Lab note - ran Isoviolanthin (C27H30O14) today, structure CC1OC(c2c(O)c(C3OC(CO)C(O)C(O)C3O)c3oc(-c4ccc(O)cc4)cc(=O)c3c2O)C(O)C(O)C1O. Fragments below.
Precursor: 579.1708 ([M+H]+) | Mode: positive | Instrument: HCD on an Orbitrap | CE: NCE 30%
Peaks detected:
mz,intensity
525.140,35
507.129,12
481.113,19
457.112,16
441.118,30
423.108,100
405.097,58
379.081,43
355.081,30
337.071,36
325.071,14
307.060,15
